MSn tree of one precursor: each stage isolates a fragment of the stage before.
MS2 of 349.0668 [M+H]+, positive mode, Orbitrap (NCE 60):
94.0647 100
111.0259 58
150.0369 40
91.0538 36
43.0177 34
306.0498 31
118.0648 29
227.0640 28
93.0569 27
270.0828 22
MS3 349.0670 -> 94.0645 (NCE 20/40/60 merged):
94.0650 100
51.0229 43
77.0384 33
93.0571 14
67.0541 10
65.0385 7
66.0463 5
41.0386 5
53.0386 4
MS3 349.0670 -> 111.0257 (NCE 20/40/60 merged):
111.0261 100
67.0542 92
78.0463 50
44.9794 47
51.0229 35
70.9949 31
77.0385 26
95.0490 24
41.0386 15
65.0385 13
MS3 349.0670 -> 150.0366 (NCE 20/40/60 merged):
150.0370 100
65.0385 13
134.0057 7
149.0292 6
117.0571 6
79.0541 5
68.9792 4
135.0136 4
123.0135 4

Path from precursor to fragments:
C16H17N2O3S2+ -(C10H9NO3S2)-> C6H8N+
C16H17N2O3S2+ -(C10H10N2O3S)-> C6H7S+
C16H17N2O3S2+ -(C8H9NO3S)-> C8H8NS+
1. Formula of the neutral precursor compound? C16H16N2O3S2
2. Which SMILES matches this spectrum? Cc1cc(-c2csc(Nc3ccc(S(C)(=O)=O)cc3)n2)c(C)o1
